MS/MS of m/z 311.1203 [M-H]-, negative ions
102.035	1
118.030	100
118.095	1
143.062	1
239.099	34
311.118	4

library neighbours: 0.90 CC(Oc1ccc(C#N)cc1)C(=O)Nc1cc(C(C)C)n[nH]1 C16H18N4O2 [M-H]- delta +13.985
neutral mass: 312.1274
formula: C18H17FN2O2
fragments: 239.099 C15H12FN2-
rdbe: 11
smiles: CC(Oc1cccc(C#N)c1)C(=O)NC(C)c1ccc(F)cc1
instrument: Bruker timsTOF Pro 2
collision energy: 20 eV
ccs: 174.0
